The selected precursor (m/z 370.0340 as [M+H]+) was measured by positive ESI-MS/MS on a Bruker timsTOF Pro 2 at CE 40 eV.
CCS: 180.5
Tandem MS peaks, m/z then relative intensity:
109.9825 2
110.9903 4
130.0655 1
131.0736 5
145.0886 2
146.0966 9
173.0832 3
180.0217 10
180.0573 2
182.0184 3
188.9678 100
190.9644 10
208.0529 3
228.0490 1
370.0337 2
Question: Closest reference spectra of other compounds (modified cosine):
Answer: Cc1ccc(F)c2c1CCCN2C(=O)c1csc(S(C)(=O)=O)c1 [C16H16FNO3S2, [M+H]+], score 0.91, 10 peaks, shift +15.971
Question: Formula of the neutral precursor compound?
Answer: C16H16ClNO3S2
Question: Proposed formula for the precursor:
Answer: C16H17ClNO3S2+
Question: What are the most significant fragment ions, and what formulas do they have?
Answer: 188.9678 C6H5O3S2+; 180.0217 C9H7ClNO+; 146.0966 C10H12N+; 131.0736 C9H9N+; 110.9903 C5H3OS+
Question: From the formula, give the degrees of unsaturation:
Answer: 9
Question: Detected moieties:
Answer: amide; sulfone; benzene ring; thiophene; aryl chloride
Question: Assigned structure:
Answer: Cc1cc(Cl)cc2c1N(C(=O)c1csc(S(C)(=O)=O)c1)CCC2
